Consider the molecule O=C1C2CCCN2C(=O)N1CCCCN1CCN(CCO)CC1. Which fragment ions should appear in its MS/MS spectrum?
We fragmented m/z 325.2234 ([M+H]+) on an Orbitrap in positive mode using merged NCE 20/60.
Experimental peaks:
strong (>30%): 125.0707 [C6H9N2O+] 325.2233 [C16H29N4O3+]
medium (5-30%): 70.0649 [C4H8N+] 141.0656 [C6H9N2O2+] 195.1127 [C10H15N2O2+]
weak (<5%): 88.0754 [C4H10NO+] 97.0758 [C5H9N2+] 98.0598 [C5H8NO+] 128.0941 [C6H12N2O+] 153.0656 [C7H9N2O2+] 167.1178 [C9H15N2O+]
